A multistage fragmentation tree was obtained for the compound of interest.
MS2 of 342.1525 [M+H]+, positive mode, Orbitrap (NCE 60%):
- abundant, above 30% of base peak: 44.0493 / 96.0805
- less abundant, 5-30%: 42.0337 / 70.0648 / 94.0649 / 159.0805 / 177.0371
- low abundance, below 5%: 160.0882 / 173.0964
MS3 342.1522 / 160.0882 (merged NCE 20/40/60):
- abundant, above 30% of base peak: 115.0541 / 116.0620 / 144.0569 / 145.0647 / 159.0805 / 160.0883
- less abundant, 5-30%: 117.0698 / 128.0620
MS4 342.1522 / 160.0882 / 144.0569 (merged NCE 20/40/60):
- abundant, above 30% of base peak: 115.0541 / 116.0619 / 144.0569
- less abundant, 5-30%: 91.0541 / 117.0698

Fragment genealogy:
C20H24NO2S+, minus C9H12NOS gives C11H12O+, minus CH4 gives C10H8O+
Question: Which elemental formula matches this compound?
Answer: C20H23NO2S
Question: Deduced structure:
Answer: COc1ccc2c(c1)C(C1CCN(C)CC1)Oc1ccccc1S2
Question: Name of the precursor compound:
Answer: methyl 11-(1-methyl-4-piperidinyl)-11H-dibenzo[b,e][1,4]oxathiepin-2-yl ether
